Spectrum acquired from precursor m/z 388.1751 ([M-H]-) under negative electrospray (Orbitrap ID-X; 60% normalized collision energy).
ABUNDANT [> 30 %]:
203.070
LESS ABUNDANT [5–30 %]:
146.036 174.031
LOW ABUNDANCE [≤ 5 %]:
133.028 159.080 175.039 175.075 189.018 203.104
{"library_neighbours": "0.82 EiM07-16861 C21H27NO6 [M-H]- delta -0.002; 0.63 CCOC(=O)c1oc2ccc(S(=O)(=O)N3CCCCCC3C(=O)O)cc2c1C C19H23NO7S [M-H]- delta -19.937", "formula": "C21H27NO6", "precursor_ion": "C21H26NO6-", "name": "(2S)-4-methyl-2-(2-((2-oxo-4-propyl-2H-chromen-7-yl)oxy)propanamido)pentanoic acid", "smiles": "CCCc1cc(=O)oc2cc(OC(C)C(=O)NC(CC(C)C)C(=O)O)ccc12"}
